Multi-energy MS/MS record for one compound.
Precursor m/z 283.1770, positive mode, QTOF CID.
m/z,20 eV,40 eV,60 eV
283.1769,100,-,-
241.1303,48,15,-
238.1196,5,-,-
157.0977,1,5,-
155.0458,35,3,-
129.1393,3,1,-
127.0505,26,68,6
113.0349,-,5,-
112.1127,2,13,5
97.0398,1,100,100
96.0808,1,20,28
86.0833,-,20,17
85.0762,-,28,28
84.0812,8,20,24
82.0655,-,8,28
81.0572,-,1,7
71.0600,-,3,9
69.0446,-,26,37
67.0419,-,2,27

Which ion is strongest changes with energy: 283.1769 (C13H23N4O3+) at the low end, 97.0398 (C4H5N2O+) at the high end.
adduct: [M+H]+
fragments: 241.1303 C10H17N4O3+; 155.0458 C6H7N2O3+; 127.0505 C5H7N2O2+; 112.1127 C7H14N+; 97.0398 C4H5N2O+; 96.0808 C6H10N+; 86.0833 C4H10N2+; 85.0762 C4H9N2+
formula: C13H22N4O3
smiles: Cc1noc(COCC(=O)N2CC(C)C(N(C)C)C2)n1
